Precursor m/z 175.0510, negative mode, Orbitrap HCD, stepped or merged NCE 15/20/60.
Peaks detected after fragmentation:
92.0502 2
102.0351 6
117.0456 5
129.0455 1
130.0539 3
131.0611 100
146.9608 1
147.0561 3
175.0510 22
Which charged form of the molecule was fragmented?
[M-H]-
Candidate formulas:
C9H8N2O2 (-1.7 ppm), C4H9ClN6 (+3.1 ppm)
Predicted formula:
C9H8N2O2
PRECURSOR_FORMULA:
C9H7N2O2-
What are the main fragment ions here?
131.0611 C8H7N2-, 117.0456 C7H5N2-, 102.0351 C7H4N-
Resolved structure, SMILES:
O=C(O)Cn1cnc2ccccc21
